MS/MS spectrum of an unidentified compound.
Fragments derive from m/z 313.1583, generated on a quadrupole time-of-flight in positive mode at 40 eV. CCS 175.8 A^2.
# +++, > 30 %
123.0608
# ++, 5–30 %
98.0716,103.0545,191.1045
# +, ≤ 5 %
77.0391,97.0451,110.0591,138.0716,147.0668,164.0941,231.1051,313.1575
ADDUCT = [M+H]+
FORMULA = C16H17FN6
SMILES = Cc1cc(N)n(-c2cc(NCc3ccc(C)c(F)c3)ncn2)n1
NAME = 6-(5-amino-3-methyl-1H-pyrazol-1-yl)-N-[(3-fluoro-4-methylphenyl)methyl]pyrimidin-4-amine
